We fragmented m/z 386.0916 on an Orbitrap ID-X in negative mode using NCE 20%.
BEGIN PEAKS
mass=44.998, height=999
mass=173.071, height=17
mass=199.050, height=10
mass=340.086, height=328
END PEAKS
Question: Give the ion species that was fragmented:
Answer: [M+HCOO]-
Question: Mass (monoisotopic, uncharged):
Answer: 341.0931
Question: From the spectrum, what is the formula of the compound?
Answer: C18H16ClN3O2
Question: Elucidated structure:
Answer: O=C(NCc1ccc(Cl)cc1)NCc1ccc(-c2ccoc2)nc1
